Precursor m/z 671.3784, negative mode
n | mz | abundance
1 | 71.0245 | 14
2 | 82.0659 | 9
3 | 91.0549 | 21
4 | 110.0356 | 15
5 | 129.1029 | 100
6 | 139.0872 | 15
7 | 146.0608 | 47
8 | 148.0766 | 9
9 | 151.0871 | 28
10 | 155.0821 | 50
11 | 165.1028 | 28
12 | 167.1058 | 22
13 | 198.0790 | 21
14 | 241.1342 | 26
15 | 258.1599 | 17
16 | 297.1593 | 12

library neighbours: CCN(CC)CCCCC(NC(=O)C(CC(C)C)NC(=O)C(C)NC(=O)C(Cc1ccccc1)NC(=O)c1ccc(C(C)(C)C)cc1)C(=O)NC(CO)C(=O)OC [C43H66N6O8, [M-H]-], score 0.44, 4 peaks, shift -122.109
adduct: [M-H]-
neutral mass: 672.3887
formula: C39H52N4O6
precursor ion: C39H51N4O6-
fragments: 241.1342 C15H17N2O-; 167.1058 C8H13N3O-; 165.1028 C9H13N2O-; 155.0821 C7H11N2O2-; 151.0871 C8H11N2O-; 146.0608 C9H8NO-; 129.1029 C6H13N2O-; 91.0549 C7H7-
class: Hybrid peptides
smiles: CC(C)CC(NC(=O)C(Cc1ccccc1)CC(O)C(Cc1ccccc1)NC(=O)OC(C)(C)C)C(=O)NC(Cc1ccccc1)C(N)=O
instrument: Orbitrap ID-X
collision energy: 60% (normalized)
